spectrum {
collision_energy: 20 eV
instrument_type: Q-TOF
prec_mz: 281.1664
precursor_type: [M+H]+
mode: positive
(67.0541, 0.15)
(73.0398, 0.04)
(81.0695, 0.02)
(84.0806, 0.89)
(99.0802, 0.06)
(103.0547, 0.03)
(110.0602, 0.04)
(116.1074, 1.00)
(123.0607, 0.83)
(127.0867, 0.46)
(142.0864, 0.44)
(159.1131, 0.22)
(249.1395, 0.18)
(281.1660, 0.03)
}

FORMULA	C15H21FN2O2
RDBE	6
SMILES	COC1CC(CNC(=O)NC(C)c2ccc(F)cc2)C1
